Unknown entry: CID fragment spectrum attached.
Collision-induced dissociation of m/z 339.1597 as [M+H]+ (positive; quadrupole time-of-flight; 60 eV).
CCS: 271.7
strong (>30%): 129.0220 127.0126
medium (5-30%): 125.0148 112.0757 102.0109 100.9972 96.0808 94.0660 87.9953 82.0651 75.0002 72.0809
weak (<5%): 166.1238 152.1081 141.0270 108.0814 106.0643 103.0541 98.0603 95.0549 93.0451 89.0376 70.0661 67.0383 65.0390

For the [M+H]+ case the neutral comes to 339.1597 - 1.0073 = 338.1524 Da.
We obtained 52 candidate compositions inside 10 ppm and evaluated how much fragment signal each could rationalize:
C16H23ClN4O2 +4.3 ppm, 97%
C15H23N4O3P +4.9 ppm, 99%
C14H19FN6O3 +6.4 ppm, 99%
No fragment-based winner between C16H23ClN4O2 and C15H23N4O3P; C16H23ClN4O2 is assigned (+4.3 ppm, RDBE 7).
Interpretation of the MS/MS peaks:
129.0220 C5H6ClN2+, loss of C11H18N2O2
96.0808 C6H10N+, loss of C10H14ClN3O2
94.0660 C6H8N+, loss of C10H16ClN3O2
82.0651 C5H8N+, loss of C11H16ClN3O2
72.0809 C4H10N+, loss of C12H14ClN3O2
These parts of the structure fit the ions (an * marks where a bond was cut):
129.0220 *Cn1ncc(Cl)c1C
82.0651 *C1CCN(*)CC1
72.0809 *N1CCCC1
Solution: 2-(4-chloro-5-methyl-1H-pyrazol-1-yl)-1-[4-(pyrrolidine-1-carbonyl)piperidin-1-yl]ethan-1-one (C16H23ClN4O2), SMILES Cc1c(Cl)cnn1CC(=O)N1CCC(C(=O)N2CCCC2)CC1.
